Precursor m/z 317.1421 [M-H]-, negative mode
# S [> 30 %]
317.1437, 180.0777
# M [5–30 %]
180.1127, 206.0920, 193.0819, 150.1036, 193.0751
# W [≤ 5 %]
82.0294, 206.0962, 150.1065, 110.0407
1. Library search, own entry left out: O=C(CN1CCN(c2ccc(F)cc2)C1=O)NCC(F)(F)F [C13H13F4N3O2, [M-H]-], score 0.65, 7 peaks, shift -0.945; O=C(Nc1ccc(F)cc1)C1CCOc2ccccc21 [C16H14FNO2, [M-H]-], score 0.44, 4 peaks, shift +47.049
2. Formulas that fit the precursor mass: C16H19FN4O2 (+0.5 ppm), C18H23ClN2O (-1.6 ppm), C12H25ClF2N2O3 (-8.8 ppm); 38 CHNOPSFCl formulas within 10 ppm
3. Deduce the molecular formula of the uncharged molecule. C16H19FN4O2
4. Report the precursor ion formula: C16H18FN4O2-
5. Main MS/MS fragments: 206.0920 C10H12N3O2-, 180.1127 C9H14N3O-, 180.0777 C8H10N3O2-
6. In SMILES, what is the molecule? O=C(NC1C2CNCC21)N1CCN(c2cccc(F)c2)C(=O)C1
7. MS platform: Bruker timsTOF Pro 2
8. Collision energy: 20 eV
9. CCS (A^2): 183.7
